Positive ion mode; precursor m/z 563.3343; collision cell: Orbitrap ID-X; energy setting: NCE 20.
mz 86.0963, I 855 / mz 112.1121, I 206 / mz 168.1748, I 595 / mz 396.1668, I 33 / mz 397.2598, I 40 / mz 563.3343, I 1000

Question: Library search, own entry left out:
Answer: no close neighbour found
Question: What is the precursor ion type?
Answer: [M+H]+
Question: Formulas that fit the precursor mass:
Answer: C31H42N6O4 (+0.5 ppm), C29H44F2N6OS (+0.9 ppm), C22H47N10O3PS (-3.7 ppm); 122 CHNOPSFCl formulas within 5 ppm
Question: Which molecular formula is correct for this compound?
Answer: C31H42N6O4
Question: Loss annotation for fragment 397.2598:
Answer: C8H10N2O2
Question: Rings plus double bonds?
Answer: 14
Question: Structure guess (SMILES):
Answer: CCN1C(C)(C)CC(Oc2ccc(C(=O)Nc3ccc(NC(=O)Nc4cc(C(C)(C)C)on4)cc3)nc2)CC1(C)C
